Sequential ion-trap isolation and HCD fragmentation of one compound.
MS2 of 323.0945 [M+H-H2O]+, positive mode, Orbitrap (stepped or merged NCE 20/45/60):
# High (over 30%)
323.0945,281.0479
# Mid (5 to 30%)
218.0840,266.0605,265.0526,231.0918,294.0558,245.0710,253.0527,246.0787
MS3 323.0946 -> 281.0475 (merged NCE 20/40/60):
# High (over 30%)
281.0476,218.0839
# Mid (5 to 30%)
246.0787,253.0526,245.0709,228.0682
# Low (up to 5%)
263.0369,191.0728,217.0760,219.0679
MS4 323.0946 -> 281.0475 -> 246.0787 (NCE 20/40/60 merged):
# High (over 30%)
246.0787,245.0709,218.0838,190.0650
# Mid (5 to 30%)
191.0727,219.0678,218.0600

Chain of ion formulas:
C19H16ClN2O+ -(C3H6)-> C16H10ClN2O+ -(Cl)-> C16H10N2O+
{"formula": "C19H17ClN2O2", "smiles": "CCCN1C(=O)C(O)(c2c[nH]c3ccccc23)c2cc(Cl)ccc21"}
